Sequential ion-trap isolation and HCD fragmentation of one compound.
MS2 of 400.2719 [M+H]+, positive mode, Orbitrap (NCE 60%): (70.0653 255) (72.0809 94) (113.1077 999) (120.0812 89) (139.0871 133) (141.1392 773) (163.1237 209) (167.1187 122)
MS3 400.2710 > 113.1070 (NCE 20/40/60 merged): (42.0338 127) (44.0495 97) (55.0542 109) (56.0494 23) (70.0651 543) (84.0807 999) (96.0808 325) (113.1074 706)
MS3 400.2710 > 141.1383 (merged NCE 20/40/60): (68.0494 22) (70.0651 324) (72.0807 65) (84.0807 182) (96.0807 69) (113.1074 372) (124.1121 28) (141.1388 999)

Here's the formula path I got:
C22H34N5O2+ -(C16H21N3O2)-> C6H13N2+
C22H34N5O2+ -(C14H17N3O2)-> C8H17N2+
1. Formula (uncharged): C22H33N5O2
2. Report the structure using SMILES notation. O=C(CCNC(=O)N1CCC(N2CCCC2)C1)N1CCN(c2ccccc2)CC1
